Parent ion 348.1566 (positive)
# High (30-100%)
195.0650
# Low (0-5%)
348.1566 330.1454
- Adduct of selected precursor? [M+H]+
- Formula: C17H21N3O5
- Functional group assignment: amide; methoxy; benzene ring; pyrimidine
- Best-matching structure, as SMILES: COc1cc(C(=O)NCc2nc(=O)c(C)c(C)[nH]2)cc(OC)c1OC
- MS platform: Orbitrap ID-X
- Which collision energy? NCE 30
